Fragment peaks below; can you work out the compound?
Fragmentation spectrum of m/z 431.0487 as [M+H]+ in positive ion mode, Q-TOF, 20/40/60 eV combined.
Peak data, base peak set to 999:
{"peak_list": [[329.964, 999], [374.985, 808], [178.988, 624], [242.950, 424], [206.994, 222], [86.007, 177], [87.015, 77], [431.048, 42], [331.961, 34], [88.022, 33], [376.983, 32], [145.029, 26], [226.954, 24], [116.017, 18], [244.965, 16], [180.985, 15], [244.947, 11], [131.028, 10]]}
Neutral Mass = 430.0399
Precursor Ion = C15H19ClF3N2O3S2+
Fragments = 374.985 C11H11ClF3N2O3S2+, 329.964 C10H8ClF3NO2S2+, 88.022 C3H6NS+
Neutral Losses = C4H8 (butene) to 374.985
Formula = C15H18ClF3N2O3S2
Rdbe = 6
Groups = amide, sulfonamide, thioether, benzene ring, trifluoromethyl, aryl chloride
Smiles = CC(C)(C)NC(=O)C1CSCN1S(=O)(=O)c1ccc(Cl)c(C(F)(F)F)c1
Name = N-tert-butyl-3-[4-chloro-3-(trifluoromethyl)benzenesulfonyl]-1,3-thiazolidine-4-carboxamide
